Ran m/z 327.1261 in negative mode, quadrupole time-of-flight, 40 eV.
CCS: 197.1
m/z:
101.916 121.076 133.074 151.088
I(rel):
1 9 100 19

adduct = [M-H]-
candidate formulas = C17H17FN4O2 (-0.5 ppm), C14H26F2O2S2 (-2.6 ppm), C12H20F4N4S (-3.4 ppm), C14H21ClN4O3 (+9.6 ppm); 49 CHNOPSFCl formulas within 10 ppm
formula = C17H17FN4O2
fragments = 151.088 C8H11N2O-; 121.076 C7H9N2-
smiles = N#Cc1ccc(CNC(=O)C2CCCOC2c2ncc[nH]2)cc1F
name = (2R,3R)-N-[(4-cyano-3-fluorophenyl)methyl]-2-(1H-imidazol-2-yl)oxane-3-carboxamide
